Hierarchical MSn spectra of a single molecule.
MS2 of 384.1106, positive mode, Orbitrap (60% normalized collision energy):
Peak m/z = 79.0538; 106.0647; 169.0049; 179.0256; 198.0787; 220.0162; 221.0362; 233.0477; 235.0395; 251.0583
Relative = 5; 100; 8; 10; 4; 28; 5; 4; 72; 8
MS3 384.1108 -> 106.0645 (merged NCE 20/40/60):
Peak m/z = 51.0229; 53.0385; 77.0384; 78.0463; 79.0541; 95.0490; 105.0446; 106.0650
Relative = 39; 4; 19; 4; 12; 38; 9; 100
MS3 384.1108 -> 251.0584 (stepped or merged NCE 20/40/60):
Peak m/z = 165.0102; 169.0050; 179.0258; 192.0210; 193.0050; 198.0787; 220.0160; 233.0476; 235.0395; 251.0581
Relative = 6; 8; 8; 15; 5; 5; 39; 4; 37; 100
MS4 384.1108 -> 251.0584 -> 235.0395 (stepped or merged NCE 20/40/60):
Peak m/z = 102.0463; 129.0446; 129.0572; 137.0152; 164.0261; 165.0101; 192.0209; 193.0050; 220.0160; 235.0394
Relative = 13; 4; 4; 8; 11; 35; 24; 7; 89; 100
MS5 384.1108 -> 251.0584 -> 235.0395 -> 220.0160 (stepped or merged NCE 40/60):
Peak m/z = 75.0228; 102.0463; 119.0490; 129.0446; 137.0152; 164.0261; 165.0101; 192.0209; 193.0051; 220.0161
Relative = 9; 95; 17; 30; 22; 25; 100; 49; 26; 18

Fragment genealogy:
C20H19ClN3O3+ -(C13H11ClN2O3)-> C7H8N+
C20H19ClN3O3+ -(C8H7NO)-> C12H12ClN2O2+ -(H2N)-> C12H10ClNO2+ -(CH3)-> C11H7ClNO2+
- Which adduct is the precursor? [M+H]+
- Provide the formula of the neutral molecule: C20H18ClN3O3
- What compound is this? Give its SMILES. Clc1cc(-c2ccc(C=NNC(=O)CNc3ccccc3)o2)ccc1OC
